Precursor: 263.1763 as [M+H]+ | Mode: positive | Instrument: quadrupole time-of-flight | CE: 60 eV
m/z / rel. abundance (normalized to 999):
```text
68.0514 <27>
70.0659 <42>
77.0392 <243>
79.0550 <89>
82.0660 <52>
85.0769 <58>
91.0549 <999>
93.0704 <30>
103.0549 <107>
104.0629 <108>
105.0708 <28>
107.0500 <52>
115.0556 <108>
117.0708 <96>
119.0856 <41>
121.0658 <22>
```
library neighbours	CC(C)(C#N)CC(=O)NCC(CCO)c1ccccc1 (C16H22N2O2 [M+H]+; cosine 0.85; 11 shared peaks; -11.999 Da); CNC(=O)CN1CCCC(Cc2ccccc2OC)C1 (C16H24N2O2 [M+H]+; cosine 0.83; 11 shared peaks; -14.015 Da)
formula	C15H22N2O2
diagnostic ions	91.0549 = benzyl/tropylium, 77.0392 = phenyl, 70.0659 = pyrrolinium (proline/pyrrolidine immonium)
smiles	CC(C)c1cccc(OCC(=O)N2CCC(N)C2)c1
